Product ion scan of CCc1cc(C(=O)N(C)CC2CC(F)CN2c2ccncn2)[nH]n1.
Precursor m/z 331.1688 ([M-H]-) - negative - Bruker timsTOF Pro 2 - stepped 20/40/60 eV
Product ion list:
MZ	abundance	ion
94.040	1.00	C4H4N3-
95.061	0.27	C5H7N2-
152.083	0.81	C7H10N3O-
216.114	0.05	C12H14N3O-
311.162	0.25	C16H19N6O-
331.169	0.07	C16H20FN6O-
